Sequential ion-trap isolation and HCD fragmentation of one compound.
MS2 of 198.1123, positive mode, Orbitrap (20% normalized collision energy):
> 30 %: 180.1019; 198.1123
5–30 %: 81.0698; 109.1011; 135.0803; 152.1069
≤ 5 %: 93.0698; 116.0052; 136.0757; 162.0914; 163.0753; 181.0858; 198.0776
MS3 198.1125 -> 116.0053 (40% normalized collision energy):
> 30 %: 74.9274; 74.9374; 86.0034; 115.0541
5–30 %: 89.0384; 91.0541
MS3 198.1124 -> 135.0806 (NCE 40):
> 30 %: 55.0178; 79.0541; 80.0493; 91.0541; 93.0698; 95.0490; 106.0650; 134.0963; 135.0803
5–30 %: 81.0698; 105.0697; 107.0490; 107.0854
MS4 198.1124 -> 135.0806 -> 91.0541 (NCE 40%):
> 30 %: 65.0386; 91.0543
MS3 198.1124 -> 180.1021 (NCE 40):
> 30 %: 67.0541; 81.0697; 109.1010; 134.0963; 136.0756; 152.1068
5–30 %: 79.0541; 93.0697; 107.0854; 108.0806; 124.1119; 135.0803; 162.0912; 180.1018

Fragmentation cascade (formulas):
C10H16NO3+ -(CH5NO2)-> C9H11O+ -(C2H4O)-> C7H7+
C10H16NO3+ -(H2O)-> C10H14NO2+
1. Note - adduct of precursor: [M+H]+
2. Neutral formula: C10H15NO3
3. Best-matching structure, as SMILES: O=C1CC(C(=O)O)C2CCCCC2N1
4. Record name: 2-oxo-decahydroquinoline-4-carboxylic acid
